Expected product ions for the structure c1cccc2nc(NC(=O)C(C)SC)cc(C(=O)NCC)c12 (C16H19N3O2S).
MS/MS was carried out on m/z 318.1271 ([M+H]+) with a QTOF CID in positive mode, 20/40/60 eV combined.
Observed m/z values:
75.0267 (69), 128.0504 (173), 145.0766 (63), 188.0831 (45), 216.1142 (848), 242.1299 (197), 270.1246 (71), 318.1280 (999)
